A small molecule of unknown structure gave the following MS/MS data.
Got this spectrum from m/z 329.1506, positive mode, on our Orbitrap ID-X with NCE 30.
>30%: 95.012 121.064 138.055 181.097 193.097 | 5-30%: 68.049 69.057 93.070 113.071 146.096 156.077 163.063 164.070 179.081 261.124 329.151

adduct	[M+H]+
fragments	193.097 C10H13N2O2+; 181.097 C9H13N2O2+; 179.081 C9H11N2O2+; 146.096 C10H12N+; 138.055 C7H8NO2+; 121.064 C8H9O+; 95.012 C5H3O2+; 69.057 C4H7N+
formula	C18H20N2O4
rdbe	10
smiles	Cc1ccccc1OCC(=O)N1CCN(C(=O)c2ccco2)CC1
